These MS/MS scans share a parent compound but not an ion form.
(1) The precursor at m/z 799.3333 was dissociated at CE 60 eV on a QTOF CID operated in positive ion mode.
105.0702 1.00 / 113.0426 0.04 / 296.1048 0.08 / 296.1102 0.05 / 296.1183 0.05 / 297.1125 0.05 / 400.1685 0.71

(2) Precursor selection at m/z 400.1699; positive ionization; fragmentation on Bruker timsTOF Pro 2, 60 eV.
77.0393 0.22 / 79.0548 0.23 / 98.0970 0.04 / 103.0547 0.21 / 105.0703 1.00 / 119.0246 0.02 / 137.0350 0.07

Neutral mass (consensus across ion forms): 399.1630 from 799.3333 as [2M+H]+; 399.1626 from 400.1699 as [M+H]+
FORMULA: C21H25N3O3S
FRAGMENTS: from the [M+H]+ precursor, 137.0350 C6H5N2O2+, 105.0703 C8H9+, 103.0547 C8H7+, 79.0548 C6H7+, 77.0393 C6H5+
SMILES: O=C(Nc1ccc(OCCc2ccccc2)nc1)N1CCC2CCC(C1)S2=O
